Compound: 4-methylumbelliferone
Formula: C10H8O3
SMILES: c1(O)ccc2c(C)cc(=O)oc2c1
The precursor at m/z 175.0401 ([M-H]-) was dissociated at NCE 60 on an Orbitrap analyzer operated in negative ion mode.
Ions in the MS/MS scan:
| m/z | rel. int. |
|---|---|
| 41.0029 | 21 |
| 65.0029 | 28 |
| 65.0393 | 4 |
| 77.0393 | 10 |
| 89.0394 | 46 |
| 91.0186 | 8 |
| 91.0550 | 4 |
| 93.0343 | 9 |
| 95.0500 | 28 |
| 102.0472 | 3 |
| 103.0551 | 4 |
| 105.0343 | 13 |
| 119.0500 | 100 |
| 123.0450 | 27 |
| 130.0422 | 8 |
| 131.0500 | 19 |
| 132.0215 | 7 |
| 133.0293 | 54 |
| 147.0451 | 27 |
| 175.0399 | 18 |
